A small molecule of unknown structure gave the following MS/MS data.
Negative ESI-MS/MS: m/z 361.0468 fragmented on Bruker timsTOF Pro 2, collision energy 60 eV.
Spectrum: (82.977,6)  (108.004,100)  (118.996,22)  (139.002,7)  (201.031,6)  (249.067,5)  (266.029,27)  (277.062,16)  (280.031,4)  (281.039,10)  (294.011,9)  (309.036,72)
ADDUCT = [M-H]-
NEUTRAL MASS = 362.0537
FRAGMENTS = 309.036 C16H9N2O3S-, 266.029 C15H8NO2S-, 108.004 C6H4S-
FORMULA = C17H12F2N2O3S
RDBE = 12
GROUPS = amide, imide, thioether, benzene ring
SMILES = CN1C(=O)c2ccc(NC(=O)c3ccc(SC(F)F)cc3)cc2C1=O
